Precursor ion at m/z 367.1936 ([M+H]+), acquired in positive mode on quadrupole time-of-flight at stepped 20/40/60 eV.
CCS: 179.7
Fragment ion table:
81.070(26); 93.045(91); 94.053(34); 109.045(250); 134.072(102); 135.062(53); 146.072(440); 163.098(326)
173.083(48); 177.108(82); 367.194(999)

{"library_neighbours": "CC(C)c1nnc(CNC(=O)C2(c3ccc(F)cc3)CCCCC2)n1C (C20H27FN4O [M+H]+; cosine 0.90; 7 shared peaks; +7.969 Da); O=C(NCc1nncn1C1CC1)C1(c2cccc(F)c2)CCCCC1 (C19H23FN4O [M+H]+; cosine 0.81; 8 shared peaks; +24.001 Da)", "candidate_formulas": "C21H23FN4O (+2.0 ppm), C13H27F5N4S (-3.6 ppm), C12H26F4N4O4 (-7.4 ppm), C18H33ClFO2P (-7.5 ppm); 55 CHNOPSFCl formulas within 10 ppm", "formula": "C21H23FN4O", "fragments": "177.108 C12H14F+; 135.062 C9H8F+; 134.072 C7H8N3+; 109.045 C7H6F+", "smiles": "c1(C2(C(=O)NCCc3nnc4ccccn34)CCCCC2)cccc(F)c1", "name": "1-(3-fluorophenyl)-N-(2-{[1,2,4]triazolo[4,3-a]pyridin-3-yl}ethyl)cyclohexane-1-carboxamide"}
